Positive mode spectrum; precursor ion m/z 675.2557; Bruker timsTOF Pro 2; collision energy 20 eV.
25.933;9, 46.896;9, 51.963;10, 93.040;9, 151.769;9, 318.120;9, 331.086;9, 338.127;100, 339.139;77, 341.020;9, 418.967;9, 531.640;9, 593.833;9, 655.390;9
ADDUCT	[2M+H]+
FORMULA	C16H17F2N3O3
PRECURSOR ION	C32H35F4N6O6+
RDBE	9
